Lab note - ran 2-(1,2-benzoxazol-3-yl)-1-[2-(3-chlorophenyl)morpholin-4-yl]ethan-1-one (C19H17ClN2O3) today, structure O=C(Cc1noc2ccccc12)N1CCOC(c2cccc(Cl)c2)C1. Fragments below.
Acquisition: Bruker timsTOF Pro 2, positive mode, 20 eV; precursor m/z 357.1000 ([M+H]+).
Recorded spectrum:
strong (>30%): 357.100 [C19H18ClN2O3+] 339.090 [C19H16ClN2O2+] 203.082 [C11H11N2O2+] 198.069 [C10H13ClNO+]
medium (5-30%): 204.076 180.059 [C10H11ClN+] 160.041
weak (<5%): 132.045 [C8H6NO+]
CCS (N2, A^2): 185.2
